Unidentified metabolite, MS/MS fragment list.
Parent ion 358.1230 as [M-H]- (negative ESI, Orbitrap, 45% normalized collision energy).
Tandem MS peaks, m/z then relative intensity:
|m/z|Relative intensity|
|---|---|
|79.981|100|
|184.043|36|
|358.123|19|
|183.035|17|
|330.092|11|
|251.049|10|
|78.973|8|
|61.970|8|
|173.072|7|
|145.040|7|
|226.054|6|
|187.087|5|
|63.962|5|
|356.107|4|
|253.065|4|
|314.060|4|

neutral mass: 359.1304
precursor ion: C18H20N3O3S-
formula: C18H21N3O3S
smiles: Cc1cc(S(N)(=O)=O)cc(C(=O)N2CCCC2c2ccncc2)c1C
